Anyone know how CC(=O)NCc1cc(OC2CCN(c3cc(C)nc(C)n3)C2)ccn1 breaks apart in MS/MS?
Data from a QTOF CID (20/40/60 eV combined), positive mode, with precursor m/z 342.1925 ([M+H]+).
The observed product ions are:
342.193 [943] <C18H24N5O2+> / 176.120 [999] <C10H14N3+> / 167.083 [88] <C8H11N2O2+> / 161.095 [21] / 149.072 [41] <C8H9N2O+> / 148.088 [65] <C8H10N3+> / 136.088 [152] <C7H10N3+> / 125.072 [124] <C6H9N2O+> / 108.047 [105] <C6H6NO+> / 107.061 [110] <C6H7N2+>
CCS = 170.4
